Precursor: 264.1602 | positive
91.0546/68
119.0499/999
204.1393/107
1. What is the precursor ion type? [M+H]+
2. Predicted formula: C15H21NO3
3. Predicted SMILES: c1ccc(C)cc1C(=O)NC(CC(C)C)C(=O)OC
4. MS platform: Bruker timsTOF Pro 2
5. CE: 20 eV
6. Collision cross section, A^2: 162.1
